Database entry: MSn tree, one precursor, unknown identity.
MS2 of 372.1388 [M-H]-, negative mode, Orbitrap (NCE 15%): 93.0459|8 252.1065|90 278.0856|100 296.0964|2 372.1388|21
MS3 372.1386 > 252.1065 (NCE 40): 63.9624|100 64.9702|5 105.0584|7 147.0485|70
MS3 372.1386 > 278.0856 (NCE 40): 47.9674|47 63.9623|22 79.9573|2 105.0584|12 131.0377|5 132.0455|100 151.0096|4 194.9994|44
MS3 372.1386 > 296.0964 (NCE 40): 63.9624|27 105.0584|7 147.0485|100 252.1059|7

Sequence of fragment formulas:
C19H22N3O3S- -(C6H4N2O)-> C13H18NO2S-
C19H22N3O3S- -(C5H6N2)-> C14H16NO3S-
Elemental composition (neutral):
C19H23N3O3S
Give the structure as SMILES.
O=C(Nc1cccnc1)Nc1cccc(CS(=O)(=O)C2CCCCC2)c1
